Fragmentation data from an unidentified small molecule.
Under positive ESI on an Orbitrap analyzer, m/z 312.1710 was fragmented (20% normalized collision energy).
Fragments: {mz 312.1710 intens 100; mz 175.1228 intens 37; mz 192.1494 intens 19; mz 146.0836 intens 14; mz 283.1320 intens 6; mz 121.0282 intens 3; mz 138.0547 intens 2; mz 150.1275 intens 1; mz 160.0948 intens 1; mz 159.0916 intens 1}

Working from [M+H]+: M = 312.1710 - 1.0073 = 311.1637 Da.
A 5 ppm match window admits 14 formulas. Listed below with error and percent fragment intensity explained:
C18H21N3O2 +1.1 ppm, 98%
C8H19F2N9O2 +2.4 ppm, 93%
C15H22FN3O3 -2.6 ppm, 98%
Tie-break: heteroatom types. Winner C18H21N3O2 (+1.1 ppm, RDBE 10); runner-up C15H22FN3O3 needs more element kinds.
Here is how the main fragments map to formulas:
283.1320 C16H17N3O2+, loss of C2H5
192.1494 C11H18N3+, loss of C7H4O2
175.1228 C11H15N2+, loss of C7H7NO2
146.0836 C9H10N2+, loss of C9H12NO2
121.0282 C7H5O2+, loss of C11H17N3
Substructure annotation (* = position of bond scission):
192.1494 *NN=Cc1ccc(N(CC)CC)cc1
175.1228 *N=Cc1ccc(N(CC)CC)cc1
121.0282 *C(=O)c1ccc(O)cc1
The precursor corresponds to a C18H21N3O2 species with structure CCN(CC)c1ccc(C=NNC(=O)c2ccc(O)cc2)cc1.
Class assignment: Benzenoids > Benzene and substituted derivatives > Benzoic acids and derivatives
